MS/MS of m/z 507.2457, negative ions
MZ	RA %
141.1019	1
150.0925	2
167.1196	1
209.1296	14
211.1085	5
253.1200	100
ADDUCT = [2M-H]-
NEUTRAL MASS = 254.1267
FORMULA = C12H18N2O4
SMILES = C(C)(=O)NC1CCCN(C(=O)C2CC2C(=O)O)C1
INSTRUMENT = Bruker timsTOF Pro 2
COLLISION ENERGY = 40 eV
CCS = 214.2
